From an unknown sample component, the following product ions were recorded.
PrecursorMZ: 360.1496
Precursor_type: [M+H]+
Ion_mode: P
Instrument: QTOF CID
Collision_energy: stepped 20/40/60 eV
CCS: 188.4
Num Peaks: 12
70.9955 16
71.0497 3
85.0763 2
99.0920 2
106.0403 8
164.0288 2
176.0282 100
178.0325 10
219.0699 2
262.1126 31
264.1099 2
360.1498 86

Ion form [M+H]+; neutral M computed as 360.1496 - 1.0073 = 359.1423.
Elemental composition C17H21N5O2S (+2.0 ppm, RDBE 10), picked from 71 formulas within 10 ppm.
Taking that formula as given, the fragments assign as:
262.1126 C12H16N5S+, loss of C5H6O2
176.0282 C8H6N3S+, loss of C9H16N2O2
71.0497 C4H7O+, loss of C13H15N5OS
These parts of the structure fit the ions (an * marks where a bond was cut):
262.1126 *N1CCN(Cc2csc(-c3ncccn3)n2)CC1
176.0282 *Cc1csc(-c2ncccn2)n1
71.0497 *C1CCCO1
Verdict: O=C(C1CCCO1)N1CCN(Cc2csc(-c3ncccn3)n2)CC1 (formula C17H21N5O2S).
